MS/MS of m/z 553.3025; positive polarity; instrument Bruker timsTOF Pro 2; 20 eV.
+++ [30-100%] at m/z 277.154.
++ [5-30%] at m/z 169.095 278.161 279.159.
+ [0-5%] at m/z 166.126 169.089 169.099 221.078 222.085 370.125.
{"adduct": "[2M+H]+", "formula": "C15H20N2O3", "fragments": "277.154 C15H21N2O3+, 169.099 C8H13N2O2+, 169.089 C12H11N+", "rdbe": "7", "smiles": "Cc1ccccc1OCC(C)NC(=O)C1CCC(=O)N1"}
